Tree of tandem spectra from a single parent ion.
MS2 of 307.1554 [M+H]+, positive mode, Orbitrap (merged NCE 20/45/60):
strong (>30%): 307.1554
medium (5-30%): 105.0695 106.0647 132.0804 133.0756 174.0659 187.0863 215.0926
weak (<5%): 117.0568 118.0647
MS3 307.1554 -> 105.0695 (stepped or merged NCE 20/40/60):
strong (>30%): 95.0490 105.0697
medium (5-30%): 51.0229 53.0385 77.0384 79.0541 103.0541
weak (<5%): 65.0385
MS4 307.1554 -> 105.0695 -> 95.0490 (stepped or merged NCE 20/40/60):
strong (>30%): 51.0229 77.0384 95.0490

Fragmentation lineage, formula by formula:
C18H19N4O+ -(C10H10N4O)-> C8H9+
Neutral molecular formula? C18H18N4O. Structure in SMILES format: Cc1ccc(Cc2n[nH]c(N(C)c3ccccc3)nc2=O)cc1.
